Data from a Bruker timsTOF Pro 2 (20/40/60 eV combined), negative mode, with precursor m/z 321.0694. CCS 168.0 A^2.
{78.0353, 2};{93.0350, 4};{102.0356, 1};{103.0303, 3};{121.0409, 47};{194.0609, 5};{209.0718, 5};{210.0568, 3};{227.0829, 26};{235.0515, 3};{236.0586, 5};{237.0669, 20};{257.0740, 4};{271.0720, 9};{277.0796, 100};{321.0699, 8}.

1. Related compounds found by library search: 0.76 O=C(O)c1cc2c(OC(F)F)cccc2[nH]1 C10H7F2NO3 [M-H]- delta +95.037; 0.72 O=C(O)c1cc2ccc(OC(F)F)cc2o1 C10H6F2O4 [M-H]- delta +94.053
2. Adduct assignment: [M-H]-
3. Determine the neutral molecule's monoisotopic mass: 322.0765
4. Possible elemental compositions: C15H12F2N2O4 (+0.5 ppm), C16H16FO4P (-1.1 ppm), C7H20Cl2N6O2S (+6.6 ppm); 88 CHNOPSFCl formulas within 10 ppm
5. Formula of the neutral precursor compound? C15H12F2N2O4
6. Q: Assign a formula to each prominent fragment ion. 277.0796 C14H11F2N2O2-, 227.0829 C13H11N2O2-, 121.0409 C6H5N2O-
7. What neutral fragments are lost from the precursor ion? CO2 (carbon dioxide) to 277.0796
8. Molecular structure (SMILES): O=C(NCc1ccccc1OC(F)F)c1ccc(C(=O)O)nc1
9. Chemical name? 5-({[2-(difluoromethoxy)phenyl]methyl}carbamoyl)pyridine-2-carboxylic acid
